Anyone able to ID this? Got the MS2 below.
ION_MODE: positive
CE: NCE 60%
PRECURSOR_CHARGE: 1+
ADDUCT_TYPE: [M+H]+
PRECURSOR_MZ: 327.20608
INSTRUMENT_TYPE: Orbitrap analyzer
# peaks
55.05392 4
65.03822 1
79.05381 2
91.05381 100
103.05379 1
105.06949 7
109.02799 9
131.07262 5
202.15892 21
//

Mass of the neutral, [M+H]+ basis: 327.20608 - 1.0073 = 326.1988 Da
Mass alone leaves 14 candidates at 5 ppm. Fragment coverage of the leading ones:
C10H24F2N8O2 -0.7 ppm, 20%
C15H27ClN6 +0.7 ppm, 94%
C20H26N2O2 -1.9 ppm, 100%
C13H23FN8O +2.8 ppm, 94%
C13H26N8S -4.0 ppm, 81%
The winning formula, C20H26N2O2, shows a -1.9 ppm deviation and RDBE 9.
Observed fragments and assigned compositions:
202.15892 C14H20N+, loss of C6H7NO2
131.07262 C9H9N+, loss of C11H18NO2
109.02799 C6H5O2+, loss of C14H22N2
105.06949 C8H9+, loss of C12H18N2O2
91.05381 C7H7+, loss of C13H20N2O2; benzyl/tropylium
55.05392 C4H7+, loss of C16H20N2O2
Observed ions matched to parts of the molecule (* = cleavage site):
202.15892 *N=C(C)c1ccc(CCCCCC)cc1
131.07262 *Cc1ccc(C(C)=N*)cc1
109.02799 *C(=O)c1ccoc1C
105.06949 *CCc1ccc(*)cc1
Match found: C20H26N2O2 / CCCCCCc1ccc(C(C)=NNC(=O)c2ccoc2C)cc1
